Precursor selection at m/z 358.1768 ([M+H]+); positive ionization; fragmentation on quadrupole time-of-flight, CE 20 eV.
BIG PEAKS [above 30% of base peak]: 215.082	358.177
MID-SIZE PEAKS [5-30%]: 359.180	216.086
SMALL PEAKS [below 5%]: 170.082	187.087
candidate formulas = C19H23N3O4 (+1.9 ppm), C20H19N7 (-1.9 ppm), C10H22F3N9S (+6.8 ppm); 55 CHNOPSFCl formulas within 10 ppm
formula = C19H23N3O4
smiles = COc1ccccc1-c1nn(C)cc1C(=O)N1CCOC2(CCOC2)C1
